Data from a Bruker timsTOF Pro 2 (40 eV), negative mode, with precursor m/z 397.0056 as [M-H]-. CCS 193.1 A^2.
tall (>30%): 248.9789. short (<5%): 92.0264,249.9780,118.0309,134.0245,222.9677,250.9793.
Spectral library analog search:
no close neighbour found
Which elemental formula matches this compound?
C16H11BrN6O2
Structure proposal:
Oc1ccccc1-c1nc(Cn2nnc(-c3ccc(Br)cc3)n2)no1
Known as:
2-(3-{[5-(4-bromophenyl)-2H-1,2,3,4-tetrazol-2-yl]methyl}-1,2,4-oxadiazol-5-yl)phenol
